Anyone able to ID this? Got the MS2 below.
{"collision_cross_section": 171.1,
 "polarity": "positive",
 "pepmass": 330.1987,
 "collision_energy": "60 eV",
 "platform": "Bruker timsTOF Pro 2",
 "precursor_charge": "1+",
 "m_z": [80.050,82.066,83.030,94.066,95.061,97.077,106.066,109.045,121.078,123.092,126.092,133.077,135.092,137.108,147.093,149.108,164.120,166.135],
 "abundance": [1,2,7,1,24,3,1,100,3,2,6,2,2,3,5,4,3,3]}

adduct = [M+H]+
formula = C19H24FN3O
smiles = CC(Cc1cccc(F)c1)C(=O)N1CCC(Cc2cnn(C)c2)C1
